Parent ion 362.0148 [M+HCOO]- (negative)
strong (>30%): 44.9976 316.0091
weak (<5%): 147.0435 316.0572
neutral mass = 317.0164
formula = C14H12BrN3O
smiles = Brc1ccc(CNc2cc(-c3ccco3)[nH]n2)cc1
instrument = Orbitrap ID-X
collision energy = NCE 15
